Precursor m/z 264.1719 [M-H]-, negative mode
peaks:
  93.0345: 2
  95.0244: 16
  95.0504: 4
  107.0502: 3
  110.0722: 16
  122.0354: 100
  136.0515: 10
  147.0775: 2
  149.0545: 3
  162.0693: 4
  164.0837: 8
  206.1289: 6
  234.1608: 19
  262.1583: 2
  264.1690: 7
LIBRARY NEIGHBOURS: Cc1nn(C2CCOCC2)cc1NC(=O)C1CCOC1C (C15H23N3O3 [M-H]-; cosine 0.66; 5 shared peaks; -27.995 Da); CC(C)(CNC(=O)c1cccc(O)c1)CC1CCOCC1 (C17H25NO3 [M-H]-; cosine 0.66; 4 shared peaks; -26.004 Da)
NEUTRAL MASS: 265.1790
CANDIDATE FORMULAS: C14H23N3O2 (+0.6 ppm), C9H24ClN7 (+3.8 ppm), C12H22F3N3 (+9.8 ppm); 8 CHNOPSFCl formulas within 10 ppm
FORMULA: C14H23N3O2
FRAGMENTS: 234.1608 C13H20N3O-, 164.0837 C8H10N3O-, 136.0515 C6H6N3O-, 122.0354 C5H4N3O-, 110.0722 C5H8N3-
NEUTRAL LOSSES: CH2O (formaldehyde) to 234.1608
GROUPS: amide, pyrazole
SMILES: Cc1nn(C)cc1NC(=O)C1CCCOC1C(C)C
INSTRUMENT: Bruker timsTOF Pro 2
COLLISION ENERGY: 40 eV
CCS: 169.8
